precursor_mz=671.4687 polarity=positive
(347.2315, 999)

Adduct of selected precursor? [2M+Na]+
Top-ranked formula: C18H32N2O3
Give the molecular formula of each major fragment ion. 347.2315 C18H32N2NaO3+
Instrument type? Bruker timsTOF Pro 2
Which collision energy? 60 eV
CCS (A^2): 275.0
